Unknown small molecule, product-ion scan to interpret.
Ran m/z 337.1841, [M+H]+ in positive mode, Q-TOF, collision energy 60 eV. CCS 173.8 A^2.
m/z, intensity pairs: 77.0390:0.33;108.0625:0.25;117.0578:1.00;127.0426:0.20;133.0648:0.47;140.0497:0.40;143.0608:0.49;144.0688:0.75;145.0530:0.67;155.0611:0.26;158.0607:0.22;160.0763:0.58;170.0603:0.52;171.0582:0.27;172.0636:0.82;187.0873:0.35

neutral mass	336.1762
precursor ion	C17H23F2N4O+
fragments	172.0636 C10H8N2O+; 170.0603 C11H8NO+; 143.0608 C9H7N2+
diagnostic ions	77.0390 = phenyl
formula	C17H22F2N4O
rdbe	8
groups	methoxy; tertiary amine; benzene ring; piperazine; pyrazole
smiles	c1(OC)ccc(-c2n[nH]cc2CN2CCN(CC(F)F)CC2)cc1
name	1-(2,2-difluoroethyl)-4-{[3-(4-methoxyphenyl)-1H-pyrazol-4-yl]methyl}piperazine
